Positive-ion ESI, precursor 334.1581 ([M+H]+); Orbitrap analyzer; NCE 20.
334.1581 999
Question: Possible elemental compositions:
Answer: C17H23N3O2S (-0.8 ppm), C14H27ClF3NS (+1.0 ppm), C15H17F2N7 (-1.6 ppm), C11H26Cl2FN5O (+2.9 ppm), C12H23F4N3OS (+3.1 ppm); 23 CHNOPSFCl formulas within 5 ppm
Question: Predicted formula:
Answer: C17H23N3O2S
